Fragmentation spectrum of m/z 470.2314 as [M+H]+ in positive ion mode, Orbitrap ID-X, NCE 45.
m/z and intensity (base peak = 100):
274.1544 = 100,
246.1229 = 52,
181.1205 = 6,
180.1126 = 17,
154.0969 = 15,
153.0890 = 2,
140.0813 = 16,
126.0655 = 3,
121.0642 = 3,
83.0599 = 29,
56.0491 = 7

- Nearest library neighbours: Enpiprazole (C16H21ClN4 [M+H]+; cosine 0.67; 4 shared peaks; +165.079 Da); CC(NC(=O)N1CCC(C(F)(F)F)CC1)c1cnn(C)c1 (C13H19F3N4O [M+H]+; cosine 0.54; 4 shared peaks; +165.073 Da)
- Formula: C25H32ClN5O2
- Structure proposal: CCc1nn(CCCN2CCN(c3cccc(Cl)c3)CC2)c(=O)n1CCOc1ccccc1
- Identified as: nefazodone
